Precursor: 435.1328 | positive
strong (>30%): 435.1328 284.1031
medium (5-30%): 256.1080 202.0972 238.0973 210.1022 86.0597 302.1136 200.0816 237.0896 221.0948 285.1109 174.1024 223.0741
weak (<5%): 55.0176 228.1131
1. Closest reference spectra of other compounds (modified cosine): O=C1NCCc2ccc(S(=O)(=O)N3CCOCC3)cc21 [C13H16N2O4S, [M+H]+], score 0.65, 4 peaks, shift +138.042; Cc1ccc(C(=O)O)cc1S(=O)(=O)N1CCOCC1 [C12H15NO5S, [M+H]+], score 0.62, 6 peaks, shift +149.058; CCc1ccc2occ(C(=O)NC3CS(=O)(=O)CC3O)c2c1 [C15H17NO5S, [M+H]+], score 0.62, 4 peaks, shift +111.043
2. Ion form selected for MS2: [M+H]+
3. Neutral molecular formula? C19H22N4O6S
4. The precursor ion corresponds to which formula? C19H23N4O6S+
5. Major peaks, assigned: 284.1031 C15H14N3O3+, 256.1080 C14H14N3O2+, 238.0973 C14H12N3O+, 210.1022 C13H12N3+, 202.0972 C11H12N3O+
6. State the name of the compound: 3-[4-METHOXY-3-(MORPHOLINE-4-SULFONYL)PHENYL]-2-METHYL-4H,5H,6H,7H,8H-PYRAZOLO[1,5-A][1,3]DIAZEPINE-5,8-DIONE
7. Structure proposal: COc1ccc(-c2c(C)nn3c2NC(=O)CCC3=O)cc1S(=O)(=O)N1CCOCC1
8. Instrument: Orbitrap ID-X
9. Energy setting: stepped or merged NCE 20/30/60
